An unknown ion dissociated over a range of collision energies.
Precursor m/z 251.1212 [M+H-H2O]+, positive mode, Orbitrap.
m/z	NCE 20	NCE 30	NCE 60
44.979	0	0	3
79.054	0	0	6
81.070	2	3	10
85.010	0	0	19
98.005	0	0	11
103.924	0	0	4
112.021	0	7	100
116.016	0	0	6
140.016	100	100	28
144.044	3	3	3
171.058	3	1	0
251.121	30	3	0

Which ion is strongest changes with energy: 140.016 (C6H6NOS+) at the low end, 112.021 (C5H6NS+) at the high end.
1. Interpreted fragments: 140.016 C6H6NOS+, 112.021 C5H6NS+, 98.005 C4H4NS+, 81.070 C6H9+
2. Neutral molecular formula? C13H20N2O2S
3. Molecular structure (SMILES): CN(CC1(O)CCCC1)C(=O)CCc1cscn1
